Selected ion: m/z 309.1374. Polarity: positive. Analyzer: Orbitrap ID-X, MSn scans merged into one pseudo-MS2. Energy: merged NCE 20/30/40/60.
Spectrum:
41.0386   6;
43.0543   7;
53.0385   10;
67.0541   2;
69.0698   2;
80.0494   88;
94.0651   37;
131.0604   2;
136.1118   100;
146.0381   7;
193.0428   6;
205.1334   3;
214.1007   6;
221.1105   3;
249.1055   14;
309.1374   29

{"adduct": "[M+H]+", "neutral_mass": "308.1307", "formula": "C14H20N4O2S", "fragments": "146.0381 C4H8N3OS+, 136.1118 C9H14N+, 94.0651 C6H8N+, 80.0494 C5H6N+, 43.0543 C3H7+", "rdbe": "7", "groups": "amide; methoxy", "smiles": "O=C(Nc1nnc(COC)s1)C(CC(C)C)n1cccc1"}
